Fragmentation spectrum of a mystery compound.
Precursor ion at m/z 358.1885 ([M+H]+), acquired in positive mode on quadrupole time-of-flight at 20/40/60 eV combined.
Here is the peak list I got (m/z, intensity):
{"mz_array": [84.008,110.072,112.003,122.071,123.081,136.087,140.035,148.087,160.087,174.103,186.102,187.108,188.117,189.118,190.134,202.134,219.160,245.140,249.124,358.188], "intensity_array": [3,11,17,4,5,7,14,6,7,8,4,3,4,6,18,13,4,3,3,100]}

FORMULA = C18H23N5O3
SMILES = CCOc1cc(C(=O)N2CC(c3nc(C4CC4)n[nH]3)C(C3CC3)C2)on1
